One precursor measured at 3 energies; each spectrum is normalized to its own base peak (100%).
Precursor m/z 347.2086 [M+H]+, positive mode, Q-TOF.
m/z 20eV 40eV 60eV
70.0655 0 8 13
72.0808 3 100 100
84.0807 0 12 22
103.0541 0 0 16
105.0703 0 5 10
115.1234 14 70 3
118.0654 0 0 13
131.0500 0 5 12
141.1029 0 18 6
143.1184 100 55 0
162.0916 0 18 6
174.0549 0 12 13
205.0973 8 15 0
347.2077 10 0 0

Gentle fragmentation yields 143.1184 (C7H15N2O+) as the main ion, while stronger fragmentation makes 72.0808 (C4H10N+) the main ion.
Which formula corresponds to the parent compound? C18H26N4O3
Propose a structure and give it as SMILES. CCN1CCCN(C(=O)NCCc2cccc(C(=O)NC)c2)CC1=O
